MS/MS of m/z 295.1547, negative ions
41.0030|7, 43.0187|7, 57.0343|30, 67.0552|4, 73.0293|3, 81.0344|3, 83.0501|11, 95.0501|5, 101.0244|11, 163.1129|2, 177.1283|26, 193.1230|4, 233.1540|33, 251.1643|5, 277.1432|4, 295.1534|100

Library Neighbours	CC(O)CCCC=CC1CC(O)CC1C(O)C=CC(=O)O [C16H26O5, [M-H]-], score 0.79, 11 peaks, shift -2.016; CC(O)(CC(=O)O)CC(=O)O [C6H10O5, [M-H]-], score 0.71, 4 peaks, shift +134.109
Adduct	[M-H]-
Neutral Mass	296.1624
Candidate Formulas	C16H24O5 (-1.3 ppm), C12H20F4N4 (-1.5 ppm), C17H25FOS (+3.2 ppm), C9H24N6O3S (-3.7 ppm), C17H28S2 (-4.3 ppm); 10 CHNOPSFCl formulas within 5 ppm
Formula	C16H24O5
Fragments	233.1540 C15H21O2-, 177.1283 C12H17O-, 101.0244 C4H5O3-, 83.0501 C5H7O-, 57.0343 C3H5O-
Class	Fatty Acyls / Fatty acids and conjugates
Smiles	CC(=O)CCCC=CC1CC(O)CC1C(O)C=CC(=O)O
Instrument	Orbitrap ID-X
Collision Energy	stepped or merged NCE 20/30/60
